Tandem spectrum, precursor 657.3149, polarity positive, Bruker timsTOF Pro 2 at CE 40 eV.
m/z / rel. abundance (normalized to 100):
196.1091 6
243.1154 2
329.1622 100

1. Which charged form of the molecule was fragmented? [2M+H]+
2. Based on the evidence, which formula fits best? C17H20N4O3
3. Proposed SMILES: Cc1ccc2oc(C(=O)N3CCCC(N4CCNC4=O)C3)cc2n1
